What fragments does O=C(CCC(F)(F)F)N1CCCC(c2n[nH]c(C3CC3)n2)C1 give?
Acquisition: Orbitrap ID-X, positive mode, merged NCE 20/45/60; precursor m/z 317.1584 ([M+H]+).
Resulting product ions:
317.158 (999, C14H20F3N4O+), 193.145 (730, C10H17N4+), 164.118 (425, C9H14N3+), 176.118 (223, C10H14N3+), 162.103 (135, C9H12N3+), 77.020 (133, C3H3F2+), 191.129 (110, C10H15N4+), 136.087 (74, C7H10N3+), 124.087 (73, C6H10N3+), 125.021 (73, C4H4F3O+), 299.148 (72, C14H18F3N4+), 70.065 (58, C4H8N+)
